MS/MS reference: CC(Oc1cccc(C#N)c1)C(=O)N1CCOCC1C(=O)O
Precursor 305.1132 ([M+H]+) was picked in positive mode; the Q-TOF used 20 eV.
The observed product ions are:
86.061	27	C4H8NO+
132.066	49	C5H10NO3+
141.079	4	C7H11NO2+
146.061	100	C9H8NO+
158.082	10	C7H12NO3+
231.114	6	C13H15N2O2+
259.108	77	C14H15N2O3+
305.114	10	C15H17N2O5+
Ion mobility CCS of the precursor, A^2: 171.4
